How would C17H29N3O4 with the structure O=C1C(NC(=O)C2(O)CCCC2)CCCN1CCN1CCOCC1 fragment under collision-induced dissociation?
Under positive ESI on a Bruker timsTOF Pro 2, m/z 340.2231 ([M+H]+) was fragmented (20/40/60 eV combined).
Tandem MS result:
70.0652:48[C4H8N+] 95.0493:119[C6H7O+] 96.0810:41[C6H10N+] 106.0658:32[C7H8N+] 111.0921:26[C6H11N2+] 114.0918:48[C6H12NO+] 124.0762:163[C7H10NO+] 139.0871:103[C7H11N2O+] 141.1027:148[C7H13N2O+] 167.0822:317[C8H11N2O2+] 207.1495:110[C12H19N2O+] 228.1712:22[C11H22N3O2+] 235.1446:253[C13H19N2O2+] 253.1553:740[C13H21N2O3+] 340.2236:999[C17H30N3O4+]
Ion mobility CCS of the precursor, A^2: 175.1
